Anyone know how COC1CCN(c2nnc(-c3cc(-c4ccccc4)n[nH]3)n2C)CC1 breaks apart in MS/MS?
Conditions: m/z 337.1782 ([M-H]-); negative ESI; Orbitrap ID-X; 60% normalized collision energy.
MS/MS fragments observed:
107.0608[8]
168.0559[100]
182.0589[15]
184.0866[4]
197.0824[11]
238.0964[20]
239.1037[3]
249.0884[6]
251.1043[12]
275.1041[21]
289.1204[6]
305.1520[4]
